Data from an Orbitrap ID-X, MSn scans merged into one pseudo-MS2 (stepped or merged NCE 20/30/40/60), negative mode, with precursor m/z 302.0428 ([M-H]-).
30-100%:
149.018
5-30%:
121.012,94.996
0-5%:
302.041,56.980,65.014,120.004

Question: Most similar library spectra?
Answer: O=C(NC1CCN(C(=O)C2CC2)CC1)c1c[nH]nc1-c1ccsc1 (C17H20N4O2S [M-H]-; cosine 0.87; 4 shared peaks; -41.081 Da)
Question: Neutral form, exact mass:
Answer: 303.0500
Question: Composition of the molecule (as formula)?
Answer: C14H13N3OS2
Question: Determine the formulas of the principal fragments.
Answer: 149.018 C7H5N2S-, 94.996 C5H3S-
Question: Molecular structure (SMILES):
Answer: O=C(NCCn1ccc(-c2ccsc2)n1)c1ccsc1
